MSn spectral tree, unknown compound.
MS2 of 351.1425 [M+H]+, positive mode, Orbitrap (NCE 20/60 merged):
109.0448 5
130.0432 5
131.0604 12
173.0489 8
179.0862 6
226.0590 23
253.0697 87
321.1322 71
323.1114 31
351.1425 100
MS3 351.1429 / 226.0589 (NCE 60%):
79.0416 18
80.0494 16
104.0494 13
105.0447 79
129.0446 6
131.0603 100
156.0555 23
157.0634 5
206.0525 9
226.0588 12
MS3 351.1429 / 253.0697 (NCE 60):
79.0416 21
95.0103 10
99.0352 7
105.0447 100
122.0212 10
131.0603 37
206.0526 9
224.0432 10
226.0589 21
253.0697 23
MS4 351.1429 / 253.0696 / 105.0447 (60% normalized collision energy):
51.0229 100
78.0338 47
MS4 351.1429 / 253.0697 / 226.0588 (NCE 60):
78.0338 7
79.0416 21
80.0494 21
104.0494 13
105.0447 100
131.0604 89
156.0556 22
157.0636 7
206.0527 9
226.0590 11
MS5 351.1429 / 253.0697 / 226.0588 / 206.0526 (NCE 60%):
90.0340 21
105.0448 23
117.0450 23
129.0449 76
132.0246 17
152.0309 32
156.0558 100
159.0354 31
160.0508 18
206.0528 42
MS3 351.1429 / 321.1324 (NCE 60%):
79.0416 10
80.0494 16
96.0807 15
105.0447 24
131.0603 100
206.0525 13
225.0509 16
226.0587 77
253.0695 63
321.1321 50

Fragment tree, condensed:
C17H18F3N4O+, minus C7H11NO gives C10H7F3N3+
C17H18F3N4O+, minus C6H10O gives C11H8F3N4+, minus CHN gives C10H7F3N3+, minus FH gives C10H6F2N3+
C17H18F3N4O+, minus CH2O gives C16H16F3N4+
Q: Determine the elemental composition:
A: C17H17F3N4O
Q: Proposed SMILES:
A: c1cc(-c2nc(N3CCC4(CCO4)CC3)cc(C(F)(F)F)n2)ccn1
